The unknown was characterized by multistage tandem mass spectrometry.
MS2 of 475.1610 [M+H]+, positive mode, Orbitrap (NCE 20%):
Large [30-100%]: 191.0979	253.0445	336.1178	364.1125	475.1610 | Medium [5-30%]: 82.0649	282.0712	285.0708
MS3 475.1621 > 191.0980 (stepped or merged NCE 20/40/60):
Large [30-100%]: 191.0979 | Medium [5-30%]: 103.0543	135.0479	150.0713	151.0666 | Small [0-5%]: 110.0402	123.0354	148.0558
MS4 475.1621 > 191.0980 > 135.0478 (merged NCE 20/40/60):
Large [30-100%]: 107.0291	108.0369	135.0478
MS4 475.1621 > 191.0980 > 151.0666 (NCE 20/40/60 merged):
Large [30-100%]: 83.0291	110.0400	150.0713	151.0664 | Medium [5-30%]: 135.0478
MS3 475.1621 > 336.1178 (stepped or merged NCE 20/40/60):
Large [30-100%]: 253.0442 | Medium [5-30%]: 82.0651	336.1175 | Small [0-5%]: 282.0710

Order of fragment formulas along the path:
C23H25F2N4O3S+ -(C12H13FN2O3S)-> C11H12FN2+ -(C3H6N)-> C8H6FN+
C23H25F2N4O3S+ -(C12H13FN2O3S)-> C11H12FN2+ -(C3H4)-> C8H8FN2+
C23H25F2N4O3S+ -(C7H6FNO)-> C16H19FN3O2S+
- Which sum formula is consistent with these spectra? C23H24F2N4O3S
- Structure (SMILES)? Cc1nn(-c2ccc(F)cc2)c(C)c1S(=O)(=O)N1CCC(C(=O)Nc2ccccc2F)CC1
- Known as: N-(2-fluorophenyl)-1-{[1-(4-fluorophenyl)-3,5-dimethyl-1H-pyrazol-4-yl]sulfonyl}piperidine-4-carboxamide
